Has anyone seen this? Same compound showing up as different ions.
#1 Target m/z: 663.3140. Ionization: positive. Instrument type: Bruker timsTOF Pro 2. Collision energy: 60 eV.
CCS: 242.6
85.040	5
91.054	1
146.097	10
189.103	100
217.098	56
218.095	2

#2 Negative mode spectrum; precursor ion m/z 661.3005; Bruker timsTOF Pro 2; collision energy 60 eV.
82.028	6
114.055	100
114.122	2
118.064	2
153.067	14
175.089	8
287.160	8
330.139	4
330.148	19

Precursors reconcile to 331.1534 from 663.3140 as [2M+H]+; 331.1539 from 661.3005 as [2M-H]-.
{"formula": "C17H21N3O4", "fragments": "from the [2M-H]- precursor, 330.148 C17H20N3O4-; 175.089 C10H11N2O-; 153.067 C7H9N2O2-; 114.055 C5H8NO2-", "smiles": "O=C(O)C1CCCN1C(=O)CN1CCC(c2ccccc2)NC1=O", "name": "1-[2-(2-oxo-4-phenyl-1,3-diazinan-1-yl)acetyl]pyrrolidine-2-carboxylic acid"}
